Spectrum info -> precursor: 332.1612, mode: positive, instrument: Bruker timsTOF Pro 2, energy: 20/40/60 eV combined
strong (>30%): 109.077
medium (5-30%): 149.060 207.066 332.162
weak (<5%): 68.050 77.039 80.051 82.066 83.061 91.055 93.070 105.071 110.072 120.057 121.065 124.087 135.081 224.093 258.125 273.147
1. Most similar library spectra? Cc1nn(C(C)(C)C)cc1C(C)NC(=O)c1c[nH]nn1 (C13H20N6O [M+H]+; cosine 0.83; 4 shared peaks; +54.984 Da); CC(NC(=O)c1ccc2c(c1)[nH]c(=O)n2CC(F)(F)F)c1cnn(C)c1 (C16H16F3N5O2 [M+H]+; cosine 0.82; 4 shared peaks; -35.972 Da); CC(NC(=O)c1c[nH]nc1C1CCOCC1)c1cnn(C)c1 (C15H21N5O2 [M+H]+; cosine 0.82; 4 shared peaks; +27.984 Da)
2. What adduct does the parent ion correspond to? [M+H]+
3. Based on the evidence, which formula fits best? C17H21N3O4
4. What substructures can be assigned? carboxylic acid; amide; benzene ring; pyrazole
5. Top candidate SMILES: c1c(C(=O)NC(C)c2cnn(C)c2)cc(C)c(OCC(=O)O)c1C
